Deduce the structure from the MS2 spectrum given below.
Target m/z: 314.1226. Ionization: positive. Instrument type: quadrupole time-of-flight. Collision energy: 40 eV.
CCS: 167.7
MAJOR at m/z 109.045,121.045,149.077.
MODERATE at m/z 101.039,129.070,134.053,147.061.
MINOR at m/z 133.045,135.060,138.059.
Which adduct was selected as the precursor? [M+H]+. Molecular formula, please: C15H20FNO3S. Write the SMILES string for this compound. C(CNC(=O)C1(c2ccc(F)cc2)CCC1)CS(C)(=O)=O.
